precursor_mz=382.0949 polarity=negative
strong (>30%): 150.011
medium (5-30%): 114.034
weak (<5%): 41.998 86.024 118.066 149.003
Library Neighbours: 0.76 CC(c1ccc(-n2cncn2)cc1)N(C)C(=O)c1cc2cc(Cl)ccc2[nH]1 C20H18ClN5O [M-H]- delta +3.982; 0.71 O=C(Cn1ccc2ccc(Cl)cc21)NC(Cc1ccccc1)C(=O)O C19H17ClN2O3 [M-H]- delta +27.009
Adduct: [M-H]-
Candidate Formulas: C10H15F6N5O4 (-1.7 ppm), C13H17N7O5S (+2.6 ppm), C12H19ClFN5O6 (+3.6 ppm), C20H18ClN3O3 (-3.9 ppm), C12H20Cl2FN7O2 (-4.6 ppm); 67 CHNOPSFCl formulas within 5 ppm
Formula: C20H18ClN3O3
Diagnostic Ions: 41.998 = cyanate
Smiles: c1(N2CCOC2=O)cccc(C(C)NC(=O)c2cc3cc(Cl)ccc3[nH]2)c1
Instrument: Orbitrap ID-X
Collision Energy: NCE 60
